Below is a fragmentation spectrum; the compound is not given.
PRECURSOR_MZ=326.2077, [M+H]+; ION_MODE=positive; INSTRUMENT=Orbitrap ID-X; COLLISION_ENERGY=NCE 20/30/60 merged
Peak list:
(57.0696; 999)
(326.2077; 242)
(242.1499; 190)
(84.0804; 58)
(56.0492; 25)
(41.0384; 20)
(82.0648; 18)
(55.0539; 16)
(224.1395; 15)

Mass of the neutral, [M+H]+ basis: 326.2077 - 1.0073 = 325.2004 Da
5 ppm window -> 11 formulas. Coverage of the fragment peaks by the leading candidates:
C16H27N3O4 +0.8 ppm, 100%
C9H27N9O2S -1.3 ppm, 100%
C14H29F2N3OS +1.5 ppm, 100%
C11H28ClN7O2 +3.5 ppm, 98%
C10H28N7O3P +4.0 ppm, 100%
Tie-break: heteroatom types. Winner C16H27N3O4 (+0.8 ppm, RDBE 5); runner-up C9H27N9O2S needs more element kinds.
Fragment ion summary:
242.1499 C11H20N3O3+, loss of C5H8O
84.0804 C5H10N+, loss of C11H18N2O4; tetrahydropyridinium (piperidine type)
57.0696 C4H9+, loss of C12H19N3O4; butyl cation
Assigned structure COCCN1C(=O)CN(C2CCN(C(=O)C(C)(C)C)CC2)C1=O; molecular formula C16H27N3O4.
